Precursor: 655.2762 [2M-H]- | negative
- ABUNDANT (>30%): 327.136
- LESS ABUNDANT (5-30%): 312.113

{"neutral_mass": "328.1423", "formula": "C18H20N2O4", "fragments": "327.136 C18H19N2O4-", "rdbe": "10", "instrument": "Bruker timsTOF Pro 2", "collision_energy": "40 eV", "ccs": "250.6"}
